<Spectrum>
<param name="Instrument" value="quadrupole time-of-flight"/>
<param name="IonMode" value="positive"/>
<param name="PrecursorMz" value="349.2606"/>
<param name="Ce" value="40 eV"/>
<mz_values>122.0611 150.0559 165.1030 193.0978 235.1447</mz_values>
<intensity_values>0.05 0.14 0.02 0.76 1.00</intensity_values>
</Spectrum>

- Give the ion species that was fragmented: [M+H]+
- Give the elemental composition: C19H32N4O2
- Any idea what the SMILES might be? CCCN(CCN1CCN(CC)CC1)C(=O)c1cc(CC)[nH]c(=O)c1
